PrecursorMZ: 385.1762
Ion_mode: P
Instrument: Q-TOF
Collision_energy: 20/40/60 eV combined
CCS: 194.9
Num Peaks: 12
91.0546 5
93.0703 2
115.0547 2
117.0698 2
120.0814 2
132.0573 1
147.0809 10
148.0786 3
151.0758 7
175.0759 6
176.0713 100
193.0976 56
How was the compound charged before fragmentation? [M+H]+
Elemental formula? C21H24N2O5
What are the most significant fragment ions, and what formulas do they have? 193.0976 C10H13N2O2+; 176.0713 C10H10NO2+; 175.0759 C11H11O2+; 151.0758 C9H11O2+; 147.0809 C10H11O+; 91.0546 C7H7+
Give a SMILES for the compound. COc1cccc(C(C)(CC(=O)O)NC(=O)c2cc3c([nH]c2=O)CCCC3)c1
Putative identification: 3-(3-methoxyphenyl)-3-[(2-oxo-1,2,5,6,7,8-hexahydroquinolin-3-yl)formamido]butanoic acid
